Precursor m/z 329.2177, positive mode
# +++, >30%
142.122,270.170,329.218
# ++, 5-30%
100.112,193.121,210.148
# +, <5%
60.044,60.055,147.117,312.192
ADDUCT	[M+H]+
NEUTRAL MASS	328.2111
FORMULA	C15H28N4O4
FRAGMENTS	270.170 C14H24NO4+; 210.148 C12H20NO2+; 193.121 C12H17O2+; 142.122 C8H16NO+; 100.112 C6H14N+
CLASS	Amino acids, peptides, and analogues
GROUPS	carboxylic acid; amide; alcohol; guanidine
NAME	Peramivir
SMILES	CCC(CC)C(NC(C)=O)C1C(N=C(N)N)CC(C(=O)O)C1O
INSTRUMENT	Orbitrap ID-X
COLLISION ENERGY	30% (normalized)
